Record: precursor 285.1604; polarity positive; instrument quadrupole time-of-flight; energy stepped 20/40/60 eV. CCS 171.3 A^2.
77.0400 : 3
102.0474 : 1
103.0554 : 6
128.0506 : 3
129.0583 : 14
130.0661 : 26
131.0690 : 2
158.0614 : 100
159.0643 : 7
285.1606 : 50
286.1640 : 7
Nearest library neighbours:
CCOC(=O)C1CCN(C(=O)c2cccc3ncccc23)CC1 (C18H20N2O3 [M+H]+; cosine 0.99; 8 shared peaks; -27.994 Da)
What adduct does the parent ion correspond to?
[M+H]+
Mass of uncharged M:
284.1525
Molecular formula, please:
C17H20N2O2
Which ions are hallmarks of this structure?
77.0400 = phenyl
Predicted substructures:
amide, alcohol, benzene ring, pyridine, piperidine
SMILES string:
CC1CC(CO)CCN1C(=O)c1cccc2ncccc12
